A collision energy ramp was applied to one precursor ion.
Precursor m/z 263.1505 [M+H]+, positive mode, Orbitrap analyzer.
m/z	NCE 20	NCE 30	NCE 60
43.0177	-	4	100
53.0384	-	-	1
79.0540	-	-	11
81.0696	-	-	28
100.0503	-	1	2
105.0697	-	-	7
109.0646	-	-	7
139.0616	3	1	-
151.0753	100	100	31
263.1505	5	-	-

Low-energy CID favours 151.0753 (C9H11O2+), whereas high-energy CID favours 43.0177 (C2H3O+).
FRAGMENTS	151.0753 C9H11O2+; 81.0696 C6H9+; 79.0540 C6H7+; 43.0177 C2H3O+
FORMULA	C13H18N4O2
SMILES	c1(C(=O)N(C)Cc2ncn[nH]2)cc(C(C)C)oc1C
